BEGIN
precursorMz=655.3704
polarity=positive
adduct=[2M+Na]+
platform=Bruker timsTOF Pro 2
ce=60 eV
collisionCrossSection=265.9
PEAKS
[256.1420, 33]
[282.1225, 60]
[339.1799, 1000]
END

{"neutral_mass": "316.1899", "formula": "C17H24N4O2", "fragments": "339.1799 C17H24N4NaO2+, 282.1225 C14H17N3NaO2+, 256.1420 C13H19N3NaO+", "smiles": "O=C(NCCC(=O)N1CCN(c2ccccc2)CC1)NC1CC1"}
